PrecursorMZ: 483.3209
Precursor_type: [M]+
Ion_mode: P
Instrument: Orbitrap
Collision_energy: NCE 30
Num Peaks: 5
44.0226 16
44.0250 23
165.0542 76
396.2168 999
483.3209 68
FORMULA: C29H43N2O4+
FRAGMENTS: 396.2168 C24H30NO4+
CLASS: Benzene and substituted derivatives / Anilides
GROUPS: ester; amide; quaternary ammonium; benzene ring; long alkyl chain
NAME: Otilonium
SMILES: O=C(OCC[N+](C)(CC)CC)c1ccc(NC(=O)c2ccccc2OCCCCCCCC)cc1
